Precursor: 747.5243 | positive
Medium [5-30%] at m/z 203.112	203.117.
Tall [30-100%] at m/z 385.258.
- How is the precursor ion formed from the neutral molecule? [2M+Na]+
- Best-fit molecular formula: C20H34N4O2
- Key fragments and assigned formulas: 385.258 C20H34N4NaO2+; 203.117 C10H16N2NaO+
- Putative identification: 1-[(4-methoxy-3,5-dimethylpyridin-2-yl)methyl]-1-methyl-3-{[1-(2-methylpropyl)pyrrolidin-3-yl]methyl}urea
- Structure, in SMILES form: COc1c(C)cnc(CN(C)C(=O)NCC2CCN(CC(C)C)C2)c1C
- Instrument: Bruker timsTOF Pro 2
- Energy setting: 20/40/60 eV combined
- Collision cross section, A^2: 283.6
